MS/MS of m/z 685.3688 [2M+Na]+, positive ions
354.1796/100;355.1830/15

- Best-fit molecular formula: C18H25N3O3
- Assign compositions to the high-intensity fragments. 354.1796 C18H25N3NaO3+
- Instrument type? Bruker timsTOF Pro 2
- Which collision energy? 40 eV
- CCS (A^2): 275.5
